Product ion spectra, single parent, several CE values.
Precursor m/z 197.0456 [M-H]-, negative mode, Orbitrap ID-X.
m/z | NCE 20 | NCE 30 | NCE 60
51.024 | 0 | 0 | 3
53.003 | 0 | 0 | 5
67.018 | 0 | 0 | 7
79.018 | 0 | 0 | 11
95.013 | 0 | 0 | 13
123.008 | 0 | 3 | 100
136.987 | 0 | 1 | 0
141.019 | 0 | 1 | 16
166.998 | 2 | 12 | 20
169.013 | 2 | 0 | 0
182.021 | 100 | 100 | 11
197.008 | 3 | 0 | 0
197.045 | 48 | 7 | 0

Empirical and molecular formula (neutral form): C9H10O5. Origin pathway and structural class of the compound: Shikimates and Phenylpropanoids; Phenolic acids (C6-C1); Simple phenolic acids. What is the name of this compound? m3OMG. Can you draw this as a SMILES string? COC(=O)c1cc(O)c(O)c(OC)c1. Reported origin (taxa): Crinodendron hookerianum, Acer rubrum.
